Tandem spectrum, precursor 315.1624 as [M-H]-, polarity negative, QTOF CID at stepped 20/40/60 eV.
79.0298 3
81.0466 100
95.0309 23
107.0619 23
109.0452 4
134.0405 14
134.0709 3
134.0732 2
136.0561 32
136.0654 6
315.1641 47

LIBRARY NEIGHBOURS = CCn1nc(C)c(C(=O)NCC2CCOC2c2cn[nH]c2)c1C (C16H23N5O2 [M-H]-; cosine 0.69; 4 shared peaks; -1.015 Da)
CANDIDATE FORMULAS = C17H21FN4O (-0.8 ppm), C9H25FN6O3S (+1.2 ppm), C11H26ClFN4O3 (+6.1 ppm), C19H24O4 (+7.0 ppm), C17H24N4S (-7.9 ppm); 26 CHNOPSFCl formulas within 10 ppm
FORMULA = C17H21FN4O
FRAGMENTS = 136.0561 C8H7FN-; 134.0709 C7H8N3-; 134.0405 C8H5FN-; 109.0452 C7H6F-; 107.0619 C6H7N2-; 95.0309 C6H4F-
RDBE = 9
SMILES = Cc1cnn(CCNC(C(=O)NC2CC2)c2ccc(F)cc2)c1
